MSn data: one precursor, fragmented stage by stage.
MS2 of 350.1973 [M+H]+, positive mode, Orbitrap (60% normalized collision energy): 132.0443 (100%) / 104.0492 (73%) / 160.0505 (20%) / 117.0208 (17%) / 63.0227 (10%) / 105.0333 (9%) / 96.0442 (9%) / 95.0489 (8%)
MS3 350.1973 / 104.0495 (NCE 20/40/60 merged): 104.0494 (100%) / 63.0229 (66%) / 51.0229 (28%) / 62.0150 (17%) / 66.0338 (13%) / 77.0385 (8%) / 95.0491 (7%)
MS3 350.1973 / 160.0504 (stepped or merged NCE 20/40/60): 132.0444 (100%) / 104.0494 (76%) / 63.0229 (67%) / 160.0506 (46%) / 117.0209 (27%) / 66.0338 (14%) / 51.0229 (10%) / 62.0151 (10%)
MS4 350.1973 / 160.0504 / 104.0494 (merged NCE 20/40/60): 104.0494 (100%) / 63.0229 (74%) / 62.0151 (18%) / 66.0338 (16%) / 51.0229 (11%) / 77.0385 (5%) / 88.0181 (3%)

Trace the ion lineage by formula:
C20H24N5O+, minus C13H18N4O gives C7H6N+
C20H24N5O+, minus C12H18N2 gives C8H6N3O+, minus CN2O gives C7H6N+
Q: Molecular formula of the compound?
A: C20H23N5O
Q: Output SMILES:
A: O=C(c1ccc2c(c1)nnn2C)N1CCN(c2cccc(C)c2C)CC1
